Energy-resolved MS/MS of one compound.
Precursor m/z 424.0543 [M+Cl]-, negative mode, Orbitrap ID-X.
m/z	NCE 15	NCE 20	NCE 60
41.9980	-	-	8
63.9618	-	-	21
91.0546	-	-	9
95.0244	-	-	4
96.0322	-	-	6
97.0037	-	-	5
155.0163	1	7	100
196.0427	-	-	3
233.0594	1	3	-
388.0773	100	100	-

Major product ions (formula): 388.0773 C18H15FN3O4S-; 63.9618 O2S-. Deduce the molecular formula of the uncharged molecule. C18H16FN3O4S. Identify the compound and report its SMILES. Cc1ccc(S(=O)(=O)n2ccn(CC(=O)Nc3cccc(F)c3)c2=O)cc1.
